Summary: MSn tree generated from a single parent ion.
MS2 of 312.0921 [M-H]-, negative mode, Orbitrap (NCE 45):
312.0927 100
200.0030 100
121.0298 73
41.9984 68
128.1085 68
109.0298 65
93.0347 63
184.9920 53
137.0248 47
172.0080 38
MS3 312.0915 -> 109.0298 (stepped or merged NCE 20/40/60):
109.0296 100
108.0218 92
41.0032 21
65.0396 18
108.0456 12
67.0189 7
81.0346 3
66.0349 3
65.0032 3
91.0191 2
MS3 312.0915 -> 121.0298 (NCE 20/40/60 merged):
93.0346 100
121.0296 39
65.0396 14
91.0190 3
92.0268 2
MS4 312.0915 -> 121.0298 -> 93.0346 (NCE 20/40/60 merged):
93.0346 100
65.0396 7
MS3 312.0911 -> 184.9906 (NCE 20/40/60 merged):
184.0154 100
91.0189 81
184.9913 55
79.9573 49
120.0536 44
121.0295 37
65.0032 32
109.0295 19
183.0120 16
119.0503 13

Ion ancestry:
C14H18NO5S- -(C8H13NO3S)-> C6H5O2-
C14H18NO5S- -(C7H13NO3S)-> C7H5O2- -(CO)-> C6H5O-
C14H18NO5S- -(C7H13NO)-> C7H5O4S-
formula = C14H19NO5S
smiles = CC(C)C(C)CC(=O)NS(=O)(=O)c1ccc2c(c1)OCO2
